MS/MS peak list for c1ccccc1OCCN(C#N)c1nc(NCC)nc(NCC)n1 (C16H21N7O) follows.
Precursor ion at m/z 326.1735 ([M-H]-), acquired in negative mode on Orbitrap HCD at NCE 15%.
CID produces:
| m/z | rel. int. | ion |
|---|---|---|
| 232.1316 | 999 | C10H14N7- |
| 93.0342 | 526 | C6H5O- |
| 66.0093 | 87 |  |
| 326.1744 | 75 | C16H20N7O- |
